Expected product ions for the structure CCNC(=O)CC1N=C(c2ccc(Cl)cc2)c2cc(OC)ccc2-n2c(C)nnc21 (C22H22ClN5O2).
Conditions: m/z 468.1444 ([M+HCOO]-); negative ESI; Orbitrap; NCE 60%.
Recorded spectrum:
44.998 100
107.037 6
108.046 7 C6H6NO-
252.021 52
321.053 37
